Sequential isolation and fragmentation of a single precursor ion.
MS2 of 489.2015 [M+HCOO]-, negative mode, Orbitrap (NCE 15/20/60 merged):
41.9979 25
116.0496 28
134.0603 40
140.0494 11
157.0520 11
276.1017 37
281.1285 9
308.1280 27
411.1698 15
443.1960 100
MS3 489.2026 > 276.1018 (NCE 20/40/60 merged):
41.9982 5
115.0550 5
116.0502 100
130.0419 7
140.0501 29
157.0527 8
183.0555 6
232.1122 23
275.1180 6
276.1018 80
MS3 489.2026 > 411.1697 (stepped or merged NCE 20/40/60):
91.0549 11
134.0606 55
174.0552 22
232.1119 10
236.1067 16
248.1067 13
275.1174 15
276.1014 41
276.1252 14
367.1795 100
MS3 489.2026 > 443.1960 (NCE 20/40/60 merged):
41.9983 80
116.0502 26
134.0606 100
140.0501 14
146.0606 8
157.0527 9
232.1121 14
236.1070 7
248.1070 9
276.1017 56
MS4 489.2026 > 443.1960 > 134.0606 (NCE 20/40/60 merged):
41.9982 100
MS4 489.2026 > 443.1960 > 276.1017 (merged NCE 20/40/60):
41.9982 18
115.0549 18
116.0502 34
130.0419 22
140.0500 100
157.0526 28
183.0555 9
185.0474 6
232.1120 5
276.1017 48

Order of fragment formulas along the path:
C28H29N2O6- -(C10H15NO4)-> C18H14NO2-
C28H29N2O6- -(C2H6O3)-> C26H23N2O3-
C28H29N2O6- -(CH2O2)-> C27H27N2O4- -(C19H19NO3)-> C8H8NO-
C28H29N2O6- -(CH2O2)-> C27H27N2O4- -(C9H13NO2)-> C18H14NO2-
formula: C27H28N2O4
smiles: COC(=O)C(Cc1ccccc1)NC(=O)C(Cc1ccccc1)NC(=O)c1ccc(C)cc1
